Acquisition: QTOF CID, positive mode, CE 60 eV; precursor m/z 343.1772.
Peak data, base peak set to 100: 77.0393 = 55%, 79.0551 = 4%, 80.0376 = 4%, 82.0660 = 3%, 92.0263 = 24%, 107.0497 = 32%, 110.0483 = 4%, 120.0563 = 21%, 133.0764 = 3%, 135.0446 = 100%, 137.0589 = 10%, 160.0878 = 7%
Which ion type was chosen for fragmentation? [M+H]+. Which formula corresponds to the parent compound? C18H22N4O3. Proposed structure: n1ccc(N2CC(OC)CC2CNC(=O)c2ccc(OC)cc2)nc1.
